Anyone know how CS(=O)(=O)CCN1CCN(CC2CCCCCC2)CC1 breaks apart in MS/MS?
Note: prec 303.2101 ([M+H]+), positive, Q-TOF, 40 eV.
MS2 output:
69.0702 (367); 70.0656 (172); 84.0683 (48); 84.0811 (91); 85.0768 (38); 86.0844 (38); 87.0922 (160); 99.0925 (999); 111.1175 (41); 113.1080 (211); 150.0592 (271); 154.1600 (127); 166.1600 (41); 193.1012 (809); 194.1786 (86); 195.0970 (59); 197.2023 (231); 209.2017 (494); 223.2183 (49); 303.2108 (626)
CCS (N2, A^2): 169.5
